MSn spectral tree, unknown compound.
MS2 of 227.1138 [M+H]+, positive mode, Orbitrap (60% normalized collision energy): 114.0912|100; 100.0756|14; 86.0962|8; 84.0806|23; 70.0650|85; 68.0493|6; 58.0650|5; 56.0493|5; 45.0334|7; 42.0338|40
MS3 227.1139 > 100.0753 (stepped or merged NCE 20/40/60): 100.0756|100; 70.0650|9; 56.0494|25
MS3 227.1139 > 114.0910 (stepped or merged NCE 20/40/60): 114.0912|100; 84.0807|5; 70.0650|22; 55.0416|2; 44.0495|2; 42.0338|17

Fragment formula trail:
C9H15N4O3+ -(C4H5N3O2)-> C5H10NO+
C9H15N4O3+ -(C3H3N3O2)-> C6H12NO+
formula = C9H14N4O3
smiles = c1([N+](=O)[O-])cncn1CCN1CCOCC1
name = Nimorazole
